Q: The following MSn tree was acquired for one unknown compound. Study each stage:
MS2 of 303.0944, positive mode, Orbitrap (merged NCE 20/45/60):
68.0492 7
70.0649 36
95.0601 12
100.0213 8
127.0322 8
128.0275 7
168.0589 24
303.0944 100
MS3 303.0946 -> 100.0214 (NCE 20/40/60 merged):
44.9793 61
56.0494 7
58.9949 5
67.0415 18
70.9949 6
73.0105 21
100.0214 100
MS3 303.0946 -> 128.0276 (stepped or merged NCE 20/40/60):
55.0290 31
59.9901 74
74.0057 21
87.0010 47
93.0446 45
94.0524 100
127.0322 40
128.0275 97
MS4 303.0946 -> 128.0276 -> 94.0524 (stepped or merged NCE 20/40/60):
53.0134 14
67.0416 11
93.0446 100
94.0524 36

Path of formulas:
C11H19N4O2S2+ -(C7H13N3O2S)-> C4H6NS+
C11H19N4O2S2+ -(C7H13NO2S)-> C4H6N3S+
Question: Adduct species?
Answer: [M+H]+
Question: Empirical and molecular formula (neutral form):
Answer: C11H18N4O2S2
Question: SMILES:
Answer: Cc1nsc(N2CCC(N(C)S(=O)(=O)C3CC3)C2)n1
